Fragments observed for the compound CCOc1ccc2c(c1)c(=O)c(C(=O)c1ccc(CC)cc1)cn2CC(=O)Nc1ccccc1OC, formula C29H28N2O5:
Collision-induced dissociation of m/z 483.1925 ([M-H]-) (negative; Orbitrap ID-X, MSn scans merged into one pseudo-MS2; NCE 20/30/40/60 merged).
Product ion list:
moderate [5-30%]: 118.0299 [C7H4NO-]	144.0454 [C9H6NO-]	145.0294 [C9H5O2-]	262.0872 [C17H12NO2-]	276.1026 [C18H14NO2-]	278.0943	483.1925 [C29H27N2O5-] | major [above 30% of base peak]: 172.0403	291.0898 [C18H13NO3-]	305.1053 [C19H15NO3-]	320.1287 [C20H18NO3-]	334.1444 [C21H20NO3-]
